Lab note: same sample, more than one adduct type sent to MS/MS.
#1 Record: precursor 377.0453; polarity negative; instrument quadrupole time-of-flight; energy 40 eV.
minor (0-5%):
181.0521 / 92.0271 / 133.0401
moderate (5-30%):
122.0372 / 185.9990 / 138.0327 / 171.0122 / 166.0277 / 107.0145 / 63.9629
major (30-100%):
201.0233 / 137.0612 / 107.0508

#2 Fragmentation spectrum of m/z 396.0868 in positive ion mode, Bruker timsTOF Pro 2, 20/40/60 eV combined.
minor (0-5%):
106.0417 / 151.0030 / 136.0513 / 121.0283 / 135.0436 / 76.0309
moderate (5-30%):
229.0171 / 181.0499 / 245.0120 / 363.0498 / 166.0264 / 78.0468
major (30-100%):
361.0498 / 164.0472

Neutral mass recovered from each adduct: 378.0526 from 377.0453 as [M-H]-; 378.0530 from 396.0868 as [M+NH4]+.
Q: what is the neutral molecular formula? C16H14N2O7S. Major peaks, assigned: from the [M+NH4]+ precursor, 361.0498 C16H13N2O6S+, 245.0120 C9H9O6S+, 229.0171 C9H9O5S+, 181.0499 C9H9O4+, 121.0283 C7H5O2+. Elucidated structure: COc1cc(S(=O)(=O)Nc2cc(C#N)ccc2O)cc(C(=O)O)c1OC. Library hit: 5-[(5-cyano-2-hydroxyphenyl)sulfamoyl]-2,3-dimethoxybenzoic acid.
